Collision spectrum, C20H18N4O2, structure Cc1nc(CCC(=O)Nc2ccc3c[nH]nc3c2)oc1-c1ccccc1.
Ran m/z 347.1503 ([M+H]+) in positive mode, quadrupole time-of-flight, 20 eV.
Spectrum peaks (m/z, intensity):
# M/Z|RelativeIntensity|assignment
347.1506|39|C20H19N4O2+
329.1403|8|C20H17N4O+
214.0866|100|C13H12NO2+
172.0761|8|C11H10NO+
